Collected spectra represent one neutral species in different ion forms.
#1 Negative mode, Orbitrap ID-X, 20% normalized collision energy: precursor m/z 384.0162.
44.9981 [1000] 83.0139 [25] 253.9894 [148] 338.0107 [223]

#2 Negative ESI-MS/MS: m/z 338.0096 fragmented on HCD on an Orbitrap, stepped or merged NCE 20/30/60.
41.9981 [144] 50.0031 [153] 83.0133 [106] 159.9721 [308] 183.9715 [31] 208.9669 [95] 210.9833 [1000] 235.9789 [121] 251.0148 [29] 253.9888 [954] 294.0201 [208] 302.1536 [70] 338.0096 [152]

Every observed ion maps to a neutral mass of 339.0180 from 384.0162 as [M+HCOO]-, 339.0169 from 338.0096 as [M-H]-.
Neutral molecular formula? C14H11Cl2N3O3. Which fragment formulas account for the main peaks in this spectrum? from the [M-H]- precursor, 294.0201 C13H10Cl2N3O-; 253.9888 C10H6Cl2N3O-; 210.9833 C9H5Cl2N2-; 50.0031 C3N-; 41.9981 CNO-. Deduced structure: O=C1CC(NC(=O)c2cn(-c3ccc(Cl)c(Cl)c3)cn2)CO1.
